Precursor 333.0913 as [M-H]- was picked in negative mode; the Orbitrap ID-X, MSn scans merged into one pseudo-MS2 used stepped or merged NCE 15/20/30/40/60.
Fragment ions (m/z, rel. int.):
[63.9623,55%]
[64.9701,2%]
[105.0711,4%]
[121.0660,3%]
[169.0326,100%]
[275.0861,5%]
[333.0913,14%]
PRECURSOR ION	C16H17N2O4S-
FORMULA	C16H18N2O4S
GROUPS	carboxylic acid, sulfonamide, benzene ring, pyridine
SMILES	CCc1ccccc1S(=O)(=O)N(CC(=O)O)Cc1cccnc1
